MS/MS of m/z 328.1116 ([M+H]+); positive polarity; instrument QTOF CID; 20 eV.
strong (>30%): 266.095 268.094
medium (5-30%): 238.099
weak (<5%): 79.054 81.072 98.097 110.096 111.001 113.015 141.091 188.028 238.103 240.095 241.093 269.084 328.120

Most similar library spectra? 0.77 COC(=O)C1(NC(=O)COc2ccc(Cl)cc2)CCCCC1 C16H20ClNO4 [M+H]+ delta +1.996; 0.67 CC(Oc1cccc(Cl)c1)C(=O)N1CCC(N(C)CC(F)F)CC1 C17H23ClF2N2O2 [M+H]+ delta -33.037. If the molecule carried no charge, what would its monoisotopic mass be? 327.1041. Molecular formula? C17H17N3O2S. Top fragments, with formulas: 110.096 C7H12N+. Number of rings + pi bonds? 11. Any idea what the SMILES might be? N#Cc1csc(C(=O)N2CCC(O)(Cc3ccncc3)CC2)c1.
